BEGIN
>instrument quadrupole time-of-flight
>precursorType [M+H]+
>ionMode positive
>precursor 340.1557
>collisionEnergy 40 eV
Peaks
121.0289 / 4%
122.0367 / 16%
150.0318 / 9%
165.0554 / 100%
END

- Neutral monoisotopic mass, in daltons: 339.1471
- what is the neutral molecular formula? C20H21NO4
- Determine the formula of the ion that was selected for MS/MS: C20H22NO4+
- Main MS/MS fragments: 165.0554 C9H9O3+, 122.0367 C7H6O2+, 121.0289 C7H5O2+
- Groups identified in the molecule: amide, methoxy, benzene ring, pyrrolidine
- Can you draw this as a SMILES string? COc1cccc(C(=O)N2CCC3(C2)OCc2ccccc23)c1OC
